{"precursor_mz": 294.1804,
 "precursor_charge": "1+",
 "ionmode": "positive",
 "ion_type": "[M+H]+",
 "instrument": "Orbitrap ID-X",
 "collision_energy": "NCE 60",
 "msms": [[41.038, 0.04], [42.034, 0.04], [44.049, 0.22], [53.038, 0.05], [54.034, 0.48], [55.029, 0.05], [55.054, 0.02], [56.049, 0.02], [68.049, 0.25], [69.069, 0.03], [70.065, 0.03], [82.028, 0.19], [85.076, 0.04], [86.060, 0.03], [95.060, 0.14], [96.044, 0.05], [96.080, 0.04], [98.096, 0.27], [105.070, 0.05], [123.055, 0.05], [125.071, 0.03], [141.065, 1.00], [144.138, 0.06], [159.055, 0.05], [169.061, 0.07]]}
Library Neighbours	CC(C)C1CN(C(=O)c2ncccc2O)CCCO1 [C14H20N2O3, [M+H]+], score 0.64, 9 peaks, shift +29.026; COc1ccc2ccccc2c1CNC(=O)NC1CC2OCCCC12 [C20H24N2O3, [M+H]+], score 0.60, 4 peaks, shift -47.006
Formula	C15H23N3O3
Rdbe	6
Smiles	CCOCC1CCCN(C(=O)c2nc(C)c(C)[nH]c2=O)C1
